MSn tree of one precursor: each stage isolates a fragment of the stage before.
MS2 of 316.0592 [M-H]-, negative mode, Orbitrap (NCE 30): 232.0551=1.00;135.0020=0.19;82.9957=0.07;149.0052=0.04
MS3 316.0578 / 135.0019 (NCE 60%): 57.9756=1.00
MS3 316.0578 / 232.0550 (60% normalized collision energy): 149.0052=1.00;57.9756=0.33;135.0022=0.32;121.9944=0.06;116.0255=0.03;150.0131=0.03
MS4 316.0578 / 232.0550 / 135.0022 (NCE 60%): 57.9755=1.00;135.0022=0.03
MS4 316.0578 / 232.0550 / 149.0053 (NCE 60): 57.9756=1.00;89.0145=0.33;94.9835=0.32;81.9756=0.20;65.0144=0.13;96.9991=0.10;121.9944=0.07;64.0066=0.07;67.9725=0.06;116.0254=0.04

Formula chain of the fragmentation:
C15H14N3OS2-, minus C9H11NOS gives C6H3N2S-
C15H14N3OS2-, minus C4H4S gives C11H10N3OS-, minus C5H7NO gives C6H3N2S-
C15H14N3OS2-, minus C4H4S gives C11H10N3OS-, minus C5H7O gives C6H3N3S-
formula: C15H15N3OS2
smiles: OC(CNc1nc2cnccc2s1)(c1cccs1)C1CC1
